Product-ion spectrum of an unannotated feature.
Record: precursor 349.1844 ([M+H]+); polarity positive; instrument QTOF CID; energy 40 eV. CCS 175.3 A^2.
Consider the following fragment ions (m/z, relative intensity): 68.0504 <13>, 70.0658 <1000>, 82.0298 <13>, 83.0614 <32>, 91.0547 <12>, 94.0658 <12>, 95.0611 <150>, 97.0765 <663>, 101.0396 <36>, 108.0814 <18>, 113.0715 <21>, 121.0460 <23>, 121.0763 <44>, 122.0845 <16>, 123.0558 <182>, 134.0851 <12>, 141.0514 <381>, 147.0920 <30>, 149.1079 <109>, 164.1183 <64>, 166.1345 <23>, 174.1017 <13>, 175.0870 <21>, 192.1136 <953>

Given [M+H]+, one obtains M = 349.1844 - 1.0073 = 348.1771 Da.
My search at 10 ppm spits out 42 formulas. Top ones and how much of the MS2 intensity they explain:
C15H23F3N4O2 -0.5 ppm, 68%
C18H22F2N4O +2.7 ppm, 68%
C15H26F2N4OS -6.9 ppm, 67%
Fragments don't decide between C18H22F2N4O and C15H23F3N4O2 here. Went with C18H22F2N4O (+2.7 ppm, RDBE 9).
Can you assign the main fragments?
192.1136 C10H14N3O+, loss of C8H9F2N
164.1183 C9H14N3+, loss of C9H9F2NO
141.0514 C8H7F2+, loss of C10H16N4O
123.0558 C6H7N2O+, loss of C12H16F2N2
121.0763 C7H9N2+, loss of C11H14F2N2O
97.0765 C5H9N2+, loss of C13H14F2N2O
70.0658 C4H8N+, loss of C14H15F2N3O; pyrrolinium (proline/pyrrolidine immonium)
Likely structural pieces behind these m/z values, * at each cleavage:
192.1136 *C(=O)N1CCCC1Cc1ccnn1C
164.1183 *N1CCCC1Cc1ccnn1C
141.0514 *C(C)c1cccc(F)c1F
123.0558 *CC1CCCN1C(=O)N*
ID: CC(NC(=O)N1CCCC1Cc1ccnn1C)c1cccc(F)c1F  FORMULA: C18H22F2N4O
